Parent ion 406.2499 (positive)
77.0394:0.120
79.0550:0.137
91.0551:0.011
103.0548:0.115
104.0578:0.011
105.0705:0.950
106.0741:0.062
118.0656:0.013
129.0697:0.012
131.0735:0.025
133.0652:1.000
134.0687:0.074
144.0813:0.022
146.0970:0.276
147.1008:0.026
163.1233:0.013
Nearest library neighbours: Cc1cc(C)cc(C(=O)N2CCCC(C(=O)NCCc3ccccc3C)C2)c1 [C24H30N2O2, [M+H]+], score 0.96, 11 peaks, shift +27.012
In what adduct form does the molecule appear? [M+H]+
Mass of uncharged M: 405.2416
Possible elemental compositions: C25H31N3O2 (+2.5 ppm), C15H29F2N9O2 (+3.4 ppm), C17H32FN5O5 (+9.6 ppm), C20H40NO3PS (-9.9 ppm); 48 CHNOPSFCl formulas within 10 ppm
Determine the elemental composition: C25H31N3O2
Peaks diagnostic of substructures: 77.0394 = phenyl
Structural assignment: Cc1cc(C)cc(C(=O)N2CCCC(C(=O)NCc3ccc4c(n3)CCCC4)C2)c1
Compound: 1-(3,5-dimethylbenzoyl)-N-[(5,6,7,8-tetrahydroquinolin-2-yl)methyl]piperidine-3-carboxamide
Which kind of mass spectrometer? Bruker timsTOF Pro 2
CE: 60 eV
CCS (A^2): 197.7
